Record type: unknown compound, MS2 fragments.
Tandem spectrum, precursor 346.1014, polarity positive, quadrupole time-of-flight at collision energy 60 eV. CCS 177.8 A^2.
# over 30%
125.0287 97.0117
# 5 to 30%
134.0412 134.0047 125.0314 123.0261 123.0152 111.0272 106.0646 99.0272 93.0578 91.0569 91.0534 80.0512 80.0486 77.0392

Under [M+H]+, neutral M equals 346.1014 - 1.0073 = 345.0941 Da.
Mass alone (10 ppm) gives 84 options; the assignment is C17H16FN3O2S, error -1.7 ppm, RDBE 11.
Consistent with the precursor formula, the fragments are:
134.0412 C8H5FN+, loss of C9H12N2O2S
125.0287 C6H7NS+, loss of C11H10FN2O2
123.0261 C7H7S+, loss of C10H10FN3O2
106.0646 C7H8N+, loss of C10H9FN2O2S
91.0534 C7H7+, loss of C10H10FN3O2S; benzyl/tropylium
Proposed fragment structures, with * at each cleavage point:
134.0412 *Cc1cc(C#N)ccc1F
Structure: N#Cc1ccc(F)c(CNC(=O)N2CCOC(c3ccsc3)C2)c1 (C17H16FN3O2S).
